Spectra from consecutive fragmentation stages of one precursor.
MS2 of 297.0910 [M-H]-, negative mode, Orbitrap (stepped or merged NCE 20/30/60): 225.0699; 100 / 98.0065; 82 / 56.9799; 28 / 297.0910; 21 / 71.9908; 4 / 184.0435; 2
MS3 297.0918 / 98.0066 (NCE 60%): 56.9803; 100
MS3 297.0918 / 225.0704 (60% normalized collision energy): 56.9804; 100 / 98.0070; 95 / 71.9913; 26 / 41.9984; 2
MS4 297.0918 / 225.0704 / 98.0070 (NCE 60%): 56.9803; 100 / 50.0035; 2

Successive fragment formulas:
C13H17N2O4S-, minus C9H13NO4 gives C4H4NS-
C13H17N2O4S-, minus C3H4O2 gives C10H13N2O2S-, minus C6H9NO2 gives C4H4NS-
Chemical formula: C13H18N2O4S. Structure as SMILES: Cc1nscc1C(=O)N(CCC(=O)O)CC1CCCO1.
